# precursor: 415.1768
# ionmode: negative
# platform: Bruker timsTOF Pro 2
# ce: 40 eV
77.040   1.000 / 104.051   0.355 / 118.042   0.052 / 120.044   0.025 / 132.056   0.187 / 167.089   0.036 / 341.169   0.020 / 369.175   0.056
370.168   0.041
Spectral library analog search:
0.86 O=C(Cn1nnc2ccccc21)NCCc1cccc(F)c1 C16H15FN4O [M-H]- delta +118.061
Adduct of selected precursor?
[M+HCOO]-
Formula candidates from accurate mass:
C23H22N4O (-2.1 ppm), C12H27FN6O4S (-3.4 ppm), C20H23FN4O2 (-5.2 ppm), C18H28FN2O3P (-9.6 ppm); 65 CHNOPSFCl formulas within 10 ppm
Identify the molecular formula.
C23H22N4O
SMILES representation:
O=C(Cn1nnc2ccccc21)NCCC(c1ccccc1)c1ccccc1
